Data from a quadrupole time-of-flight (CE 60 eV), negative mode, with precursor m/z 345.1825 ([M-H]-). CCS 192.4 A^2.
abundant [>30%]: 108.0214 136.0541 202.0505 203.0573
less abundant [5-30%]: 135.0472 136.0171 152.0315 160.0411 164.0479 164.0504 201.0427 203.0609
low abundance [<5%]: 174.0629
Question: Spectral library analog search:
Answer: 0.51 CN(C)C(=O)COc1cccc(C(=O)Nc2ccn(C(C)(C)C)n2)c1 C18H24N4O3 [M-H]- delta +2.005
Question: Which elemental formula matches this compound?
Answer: C19H26N2O4
Question: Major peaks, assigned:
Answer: 164.0479 C9H8O3-, 160.0411 C9H6NO2-, 136.0541 C8H8O2-, 135.0472 C8H7O2-
Question: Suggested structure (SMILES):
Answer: CCOc1ccc(C(=O)NC2C3CCC(C3)C2C(N)=O)cc1OCC
